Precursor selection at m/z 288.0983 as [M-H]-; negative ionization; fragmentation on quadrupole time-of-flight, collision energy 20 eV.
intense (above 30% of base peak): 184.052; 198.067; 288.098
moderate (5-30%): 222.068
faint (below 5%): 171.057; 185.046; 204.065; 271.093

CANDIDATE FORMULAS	C12H17F2N3OS (-1.6 ppm), C14H15N3O4 (-2.4 ppm), C7H15ClF3N7 (+9.1 ppm); 31 CHNOPSFCl formulas within 10 ppm
FORMULA	C14H15N3O4
FRAGMENTS	222.068 C13H8N3O-, 198.067 C11H8N3O-, 184.052 C10H6N3O-
SMILES	OCC(O)(CO)CNc1ncnc2c1oc1ccccc12
